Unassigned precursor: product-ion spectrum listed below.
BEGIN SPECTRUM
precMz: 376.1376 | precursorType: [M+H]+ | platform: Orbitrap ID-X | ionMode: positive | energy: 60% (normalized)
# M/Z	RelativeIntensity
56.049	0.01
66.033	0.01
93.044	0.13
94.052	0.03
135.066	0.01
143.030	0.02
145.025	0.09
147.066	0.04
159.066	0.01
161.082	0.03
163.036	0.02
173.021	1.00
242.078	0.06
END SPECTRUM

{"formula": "C18H16F3N5O", "smiles": "O=C(c1ccc(C(F)(F)F)cc1)N1CCN(c2nnc3ccccn23)CC1", "name": "1-{[1,2,4]TRIAZOLO[4,3-A]PYRIDIN-3-YL}-4-[4-(TRIFLUOROMETHYL)BENZOYL]PIPERAZINE"}
